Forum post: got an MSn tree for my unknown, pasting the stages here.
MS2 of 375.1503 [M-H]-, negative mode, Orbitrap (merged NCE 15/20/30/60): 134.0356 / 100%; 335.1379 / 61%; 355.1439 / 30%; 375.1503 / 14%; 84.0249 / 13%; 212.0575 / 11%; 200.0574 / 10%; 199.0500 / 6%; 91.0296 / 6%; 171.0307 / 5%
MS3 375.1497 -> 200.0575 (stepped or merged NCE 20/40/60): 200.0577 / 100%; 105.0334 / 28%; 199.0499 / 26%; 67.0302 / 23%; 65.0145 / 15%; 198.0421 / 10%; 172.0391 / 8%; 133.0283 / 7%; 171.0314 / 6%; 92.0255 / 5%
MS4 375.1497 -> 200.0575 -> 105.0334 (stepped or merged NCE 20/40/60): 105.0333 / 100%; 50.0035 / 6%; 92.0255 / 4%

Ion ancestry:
C16H17F2N8O- -(C7H11F2N3)-> C9H6N5O- -(C4H3N2O)-> C5H3N3-
formula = C16H18F2N8O
smiles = O=C(Nc1cnn(Cc2nnc3n2CCCC3)c1)c1ccnn1CC(F)F
